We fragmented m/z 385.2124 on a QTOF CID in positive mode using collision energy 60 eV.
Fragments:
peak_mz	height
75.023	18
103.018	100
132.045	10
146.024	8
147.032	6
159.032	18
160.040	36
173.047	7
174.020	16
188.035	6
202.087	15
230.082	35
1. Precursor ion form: [M+H]+
2. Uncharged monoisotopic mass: 384.2049
3. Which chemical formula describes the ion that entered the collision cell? C22H29N2O4+
4. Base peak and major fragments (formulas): 230.082 C13H12NO3+, 160.040 C9H6NO2+, 159.032 C9H5NO2+, 103.018 C7H3O+, 75.023 C6H3+
5. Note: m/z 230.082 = C13H12NO3+
6. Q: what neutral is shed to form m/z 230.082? C9H17NO
7. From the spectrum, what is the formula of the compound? C22H28N2O4
8. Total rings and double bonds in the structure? 10
9. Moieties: amide; imide; benzene ring; piperidine
10. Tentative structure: c12cc(C(=O)N3CCC(C4CCOC4)CC3)ccc1C(=O)N(CCCC)C2=O
